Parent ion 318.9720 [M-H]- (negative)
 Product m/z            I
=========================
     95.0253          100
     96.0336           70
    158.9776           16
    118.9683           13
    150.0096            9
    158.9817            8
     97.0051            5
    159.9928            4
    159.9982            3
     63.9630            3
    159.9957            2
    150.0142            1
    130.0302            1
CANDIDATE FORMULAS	C11H10Cl2N2O3S (+1.1 ppm), C11H7Cl2FN2O4 (+8.1 ppm), C13H6FN2O3PS (-8.8 ppm), C8H3F3N6OS2 (+9.7 ppm); 86 CHNOPSFCl formulas within 10 ppm
FORMULA	C11H10Cl2N2O3S
FRAGMENTS	158.9776 C7H5Cl2-; 96.0336 C4H4N2O-; 95.0253 C4H3N2O-
RDBE	7
SMILES	Cc1noc(CS(=O)(=O)Cc2ccc(Cl)cc2Cl)n1
NAME	5-{[(2,4-dichlorophenyl)methanesulfonyl]methyl}-3-methyl-1,2,4-oxadiazole
INSTRUMENT	Bruker timsTOF Pro 2
COLLISION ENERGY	40 eV
CCS	165.2
